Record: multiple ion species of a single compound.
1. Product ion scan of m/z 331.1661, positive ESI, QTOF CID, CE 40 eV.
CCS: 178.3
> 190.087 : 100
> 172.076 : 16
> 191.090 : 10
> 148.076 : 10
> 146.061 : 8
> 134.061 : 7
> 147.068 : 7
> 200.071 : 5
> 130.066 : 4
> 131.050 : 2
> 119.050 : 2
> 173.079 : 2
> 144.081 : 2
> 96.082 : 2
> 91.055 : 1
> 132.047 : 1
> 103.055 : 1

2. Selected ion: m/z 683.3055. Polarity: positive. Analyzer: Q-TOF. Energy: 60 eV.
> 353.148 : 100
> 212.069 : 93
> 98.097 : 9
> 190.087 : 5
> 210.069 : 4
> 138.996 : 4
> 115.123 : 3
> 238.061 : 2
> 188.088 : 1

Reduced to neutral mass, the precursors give 330.1588 from 331.1661 as [M+H]+, 330.1581 from 683.3055 as [2M+Na]+.
Predicted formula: C18H22N2O4. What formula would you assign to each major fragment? from the [2M+Na]+ precursor, 353.148 C18H22N2NaO4+, 212.069 C11H11NNaO2+, 190.087 C11H12NO2+, 115.123 C6H15N2+, 98.097 C6H12N+. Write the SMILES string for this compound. CC(O)(CN1Cc2ccccc2C1=O)C(=O)N1CC(O)(C2CC2)C1.
